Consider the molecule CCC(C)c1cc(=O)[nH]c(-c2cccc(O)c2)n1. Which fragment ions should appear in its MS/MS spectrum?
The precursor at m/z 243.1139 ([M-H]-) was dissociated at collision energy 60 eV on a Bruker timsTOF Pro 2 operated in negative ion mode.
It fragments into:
118.0294: 100 C7H4NO-
213.0662: 9 C12H9N2O2-
90.0337: 8
Collision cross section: 179.9
